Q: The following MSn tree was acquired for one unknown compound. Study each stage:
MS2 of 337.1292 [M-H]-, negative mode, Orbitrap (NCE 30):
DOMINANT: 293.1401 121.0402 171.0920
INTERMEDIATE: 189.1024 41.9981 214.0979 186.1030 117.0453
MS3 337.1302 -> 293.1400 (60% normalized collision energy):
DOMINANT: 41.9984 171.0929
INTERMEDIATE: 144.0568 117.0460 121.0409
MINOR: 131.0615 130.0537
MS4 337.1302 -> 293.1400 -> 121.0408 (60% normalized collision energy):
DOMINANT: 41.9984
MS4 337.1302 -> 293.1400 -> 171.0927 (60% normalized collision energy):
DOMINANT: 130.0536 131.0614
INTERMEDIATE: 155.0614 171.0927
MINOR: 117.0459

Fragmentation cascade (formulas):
C18H17N4O3- -(CO2)-> C17H17N4O- -(C11H12N2)-> C6H5N2O-
C18H17N4O3- -(CO2)-> C17H17N4O- -(C6H6N2O)-> C11H11N2-
{"formula": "C18H18N4O3", "smiles": "CC(C)C(NC(=O)c1ccc(C(=O)O)cn1)c1nc2ccccc2[nH]1"}
